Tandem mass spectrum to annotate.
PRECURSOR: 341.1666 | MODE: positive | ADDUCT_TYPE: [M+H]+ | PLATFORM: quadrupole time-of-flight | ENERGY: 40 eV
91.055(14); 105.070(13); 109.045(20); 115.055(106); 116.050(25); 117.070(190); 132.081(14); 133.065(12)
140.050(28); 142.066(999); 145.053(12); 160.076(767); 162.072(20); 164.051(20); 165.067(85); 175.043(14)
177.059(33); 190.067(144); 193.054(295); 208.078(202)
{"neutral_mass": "340.1587", "precursor_ion": "C20H22FN2O2+", "fragments": "208.078 C11H11FNO2+, 193.054 C10H8FNO2+, 190.067 C11H9FNO+, 177.059 C10H8FNO+, 142.066 C10H8N+", "formula": "C20H21FN2O2", "rdbe": "11", "groups": "methoxy; urea; benzene ring; aryl fluoride", "smiles": "COc1cc2c(cc1F)CN(C(=O)N1CCc3ccccc3C1)CC2"}
